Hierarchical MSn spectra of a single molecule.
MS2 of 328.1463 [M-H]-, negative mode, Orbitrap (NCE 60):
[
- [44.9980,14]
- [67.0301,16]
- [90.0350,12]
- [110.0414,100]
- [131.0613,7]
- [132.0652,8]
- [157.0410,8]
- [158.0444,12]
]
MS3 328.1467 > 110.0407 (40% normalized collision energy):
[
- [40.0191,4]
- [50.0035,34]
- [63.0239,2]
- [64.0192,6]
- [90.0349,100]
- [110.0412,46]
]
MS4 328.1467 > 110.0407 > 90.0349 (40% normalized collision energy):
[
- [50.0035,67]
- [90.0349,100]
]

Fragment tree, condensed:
C18H19FN3O2- -(C12H14N2O2)-> C6H5FN- -(FH)-> C6H4N-
Which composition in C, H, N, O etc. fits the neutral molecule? C18H20FN3O2. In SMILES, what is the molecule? COc1ccccc1N1CCC(NC(=O)Nc2cccc(F)c2)C1.
